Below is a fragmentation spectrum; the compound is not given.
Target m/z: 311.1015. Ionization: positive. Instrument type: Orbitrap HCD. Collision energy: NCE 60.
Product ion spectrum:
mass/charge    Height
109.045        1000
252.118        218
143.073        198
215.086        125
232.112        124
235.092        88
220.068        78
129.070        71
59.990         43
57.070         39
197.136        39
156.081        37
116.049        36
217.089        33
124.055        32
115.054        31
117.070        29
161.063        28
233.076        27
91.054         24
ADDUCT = [M+H]+
FORMULA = C18H15FN2S
SMILES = c1cc(F)ccc1C1NC(=S)NC2=C1CCc1ccccc12
